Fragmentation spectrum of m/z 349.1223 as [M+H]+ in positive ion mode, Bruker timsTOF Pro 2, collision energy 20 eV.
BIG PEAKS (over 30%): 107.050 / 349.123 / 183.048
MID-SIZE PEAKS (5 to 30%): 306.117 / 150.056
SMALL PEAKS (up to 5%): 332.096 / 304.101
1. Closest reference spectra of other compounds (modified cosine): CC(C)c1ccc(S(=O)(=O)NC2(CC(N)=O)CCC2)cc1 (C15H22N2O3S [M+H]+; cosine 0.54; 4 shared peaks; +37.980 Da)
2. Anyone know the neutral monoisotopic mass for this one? 348.1144
3. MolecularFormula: C17H20N2O4S
4. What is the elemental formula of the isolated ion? C17H21N2O4S+
5. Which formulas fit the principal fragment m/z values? 183.048 C9H11O2S+, 150.056 C8H8NO2+, 107.050 C7H7O+
6. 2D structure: CCS(=O)(=O)c1ccc(CNC(=O)c2coc(CC3CC3)n2)cc1
